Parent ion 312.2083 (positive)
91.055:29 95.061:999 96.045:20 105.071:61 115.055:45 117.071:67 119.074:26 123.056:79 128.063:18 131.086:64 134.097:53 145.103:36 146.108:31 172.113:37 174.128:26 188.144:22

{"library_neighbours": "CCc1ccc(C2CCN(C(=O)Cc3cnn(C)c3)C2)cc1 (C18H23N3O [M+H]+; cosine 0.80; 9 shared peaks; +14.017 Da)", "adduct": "[M+H]+", "neutral_mass": "311.1998", "formula": "C19H25N3O", "fragments": "123.056 C6H7N2O+; 117.071 C9H9+; 95.061 C5H7N2+", "diagnostic_ions": "91.055 = benzyl/tropylium", "smiles": "Cn1cc(CC(=O)N2CCc3ccc(C(C)(C)C)cc3C2)cn1", "instrument": "Bruker timsTOF Pro 2", "collision_energy": "60 eV"}
